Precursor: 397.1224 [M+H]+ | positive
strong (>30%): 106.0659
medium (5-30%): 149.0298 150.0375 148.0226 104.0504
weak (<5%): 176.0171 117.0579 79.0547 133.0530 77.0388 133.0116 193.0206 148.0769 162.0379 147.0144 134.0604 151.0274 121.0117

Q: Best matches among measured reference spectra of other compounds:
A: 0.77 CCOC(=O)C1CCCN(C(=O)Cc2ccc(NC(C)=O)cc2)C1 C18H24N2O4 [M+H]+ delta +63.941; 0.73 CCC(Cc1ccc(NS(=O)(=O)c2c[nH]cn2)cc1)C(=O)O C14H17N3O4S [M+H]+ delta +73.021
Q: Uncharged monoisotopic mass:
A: 396.1144
Q: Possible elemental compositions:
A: C12H22FN6O4PS (+1.6 ppm), C16H15F3N6O3 (-1.6 ppm), C21H20N2O4S (+1.9 ppm), C18H27ClF2OS2 (-2.2 ppm), C10H18ClFN10O4 (-8.5 ppm); 181 CHNOPSFCl formulas within 10 ppm
Q: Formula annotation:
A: C21H20N2O4S
Q: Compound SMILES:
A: CCOC(=O)c1cc2cc(NC(=O)Cc3ccc(NC(C)=O)cc3)ccc2s1
Q: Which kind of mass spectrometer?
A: Bruker timsTOF Pro 2
Q: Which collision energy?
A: 60 eV
Q: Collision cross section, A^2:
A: 188.6
